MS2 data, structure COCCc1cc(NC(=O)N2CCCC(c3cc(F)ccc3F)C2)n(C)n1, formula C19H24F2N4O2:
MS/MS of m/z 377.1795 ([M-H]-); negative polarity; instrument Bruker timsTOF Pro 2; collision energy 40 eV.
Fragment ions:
ion 127.0363: 4.8 C7H5F2-
ion 139.0753: 36.1
ion 152.0835: 5.1
ion 154.0984: 100.0 C7H12N3O-
